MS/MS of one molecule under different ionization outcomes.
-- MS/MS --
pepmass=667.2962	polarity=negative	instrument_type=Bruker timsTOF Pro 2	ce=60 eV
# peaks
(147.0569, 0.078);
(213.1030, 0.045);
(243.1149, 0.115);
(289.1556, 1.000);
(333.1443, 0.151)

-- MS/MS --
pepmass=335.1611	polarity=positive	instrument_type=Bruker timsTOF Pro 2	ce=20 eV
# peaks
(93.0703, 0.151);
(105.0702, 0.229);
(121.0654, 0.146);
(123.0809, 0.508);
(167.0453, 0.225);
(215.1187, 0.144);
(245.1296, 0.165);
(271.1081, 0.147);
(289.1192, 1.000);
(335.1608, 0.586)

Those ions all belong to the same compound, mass 334.1517 from 667.2962 as [2M-H]-; 334.1538 from 335.1611 as [M+H]+.
Formula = C17H22N2O5
Fragments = from the [2M-H]- precursor, 333.1443 C17H21N2O5-; 289.1556 C16H21N2O3-; 243.1149 C14H15N2O2-; 213.1030 C13H13N2O-; 147.0569 C8H7N2O-
Name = 4-{[(1R,3R)-3-ethoxy-7-oxaspiro[3.5]nonan-1-yl]carbamoyl}pyridine-2-carboxylic acid
Smiles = CCOC1CC(NC(=O)c2ccnc(C(=O)O)c2)C12CCOCC2
